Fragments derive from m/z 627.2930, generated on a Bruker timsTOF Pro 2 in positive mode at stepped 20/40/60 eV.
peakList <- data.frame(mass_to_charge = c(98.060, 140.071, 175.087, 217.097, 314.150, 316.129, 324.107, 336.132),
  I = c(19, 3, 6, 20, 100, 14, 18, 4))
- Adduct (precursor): [2M+H]+
- Top-ranked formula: C17H19N3O3
- Peak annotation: 314.150 C17H20N3O3+; 217.097 C12H13N2O2+; 98.060 C5H8NO+
- Groups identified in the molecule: amide, lactam, nitrile, benzene ring
- Output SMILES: O=C(CC1CCCC(=O)N1)N1CC(Oc2ccc(C#N)cc2)C1
